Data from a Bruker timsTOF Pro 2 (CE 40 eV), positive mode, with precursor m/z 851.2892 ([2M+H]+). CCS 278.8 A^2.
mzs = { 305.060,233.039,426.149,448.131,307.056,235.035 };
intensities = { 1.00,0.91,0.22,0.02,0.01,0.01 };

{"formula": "C22H23N3O4S", "precursor_ion": "C44H47N6O8S2+", "rdbe": "13", "smiles": "CCN(C(=O)C(C)OC(=O)c1sc2nc3n(c(=O)c2c1C)CCC3)c1ccccc1"}
